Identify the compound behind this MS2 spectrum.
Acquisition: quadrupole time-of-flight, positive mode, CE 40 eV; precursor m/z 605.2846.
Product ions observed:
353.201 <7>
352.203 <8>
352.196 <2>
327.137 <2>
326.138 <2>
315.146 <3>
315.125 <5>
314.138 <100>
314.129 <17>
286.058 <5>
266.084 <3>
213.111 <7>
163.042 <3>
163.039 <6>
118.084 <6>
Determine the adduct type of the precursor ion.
[2M+Na]+
Composition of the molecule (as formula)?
C16H21NO4
Which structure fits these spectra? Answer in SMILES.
CCOCC1CCCN(C(=O)c2ccc(C(=O)O)cc2)C1
